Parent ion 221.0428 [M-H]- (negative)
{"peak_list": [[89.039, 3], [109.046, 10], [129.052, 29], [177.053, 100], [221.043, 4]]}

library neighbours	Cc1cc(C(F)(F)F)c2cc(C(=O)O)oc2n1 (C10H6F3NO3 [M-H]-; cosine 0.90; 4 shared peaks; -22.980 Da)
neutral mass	222.0504
formula	C9H9F3O3
precursor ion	C9H8F3O3-
neutral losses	CO2 (carbon dioxide) to 177.053
smiles	CC(C)c1occ(C(F)(F)F)c1C(=O)O
name	2-(propan-2-yl)-4-(trifluoromethyl)furan-3-carboxylic acid
instrument	Orbitrap ID-X
collision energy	NCE 15/20/60 merged
